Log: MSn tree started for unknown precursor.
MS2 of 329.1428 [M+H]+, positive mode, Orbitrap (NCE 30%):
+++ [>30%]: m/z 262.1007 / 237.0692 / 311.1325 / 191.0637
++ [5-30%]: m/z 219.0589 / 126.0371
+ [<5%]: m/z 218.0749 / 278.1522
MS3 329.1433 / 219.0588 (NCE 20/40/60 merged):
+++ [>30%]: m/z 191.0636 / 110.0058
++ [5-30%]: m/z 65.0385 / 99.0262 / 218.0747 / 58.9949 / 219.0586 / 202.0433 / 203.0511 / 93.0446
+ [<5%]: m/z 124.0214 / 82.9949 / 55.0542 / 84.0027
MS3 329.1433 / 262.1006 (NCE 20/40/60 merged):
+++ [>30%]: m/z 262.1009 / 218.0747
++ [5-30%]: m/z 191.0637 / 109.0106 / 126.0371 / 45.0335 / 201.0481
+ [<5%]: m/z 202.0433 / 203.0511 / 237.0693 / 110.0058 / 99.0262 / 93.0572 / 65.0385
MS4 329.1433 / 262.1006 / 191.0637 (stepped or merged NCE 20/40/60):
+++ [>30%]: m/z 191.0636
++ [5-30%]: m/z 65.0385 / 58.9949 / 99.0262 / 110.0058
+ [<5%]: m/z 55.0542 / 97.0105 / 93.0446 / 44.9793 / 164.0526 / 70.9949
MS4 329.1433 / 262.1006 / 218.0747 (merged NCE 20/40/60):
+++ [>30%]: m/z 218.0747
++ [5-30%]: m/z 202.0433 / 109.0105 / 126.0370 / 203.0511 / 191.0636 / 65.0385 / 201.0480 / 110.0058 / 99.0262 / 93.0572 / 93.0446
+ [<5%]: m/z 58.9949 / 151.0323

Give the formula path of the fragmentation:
C17H21N4OS+, minus C6H10N2 gives C11H11N2OS+
C17H21N4OS+, minus C4H5N gives C13H16N3OS+, minus C3H5NO gives C10H11N2S+
C17H21N4OS+, minus C4H5N gives C13H16N3OS+, minus C2H4O gives C11H12N3S+
formula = C17H20N4OS
smiles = CC(C)c1sc(-n2cccc2)nc1C(=O)NCCn1cccc1
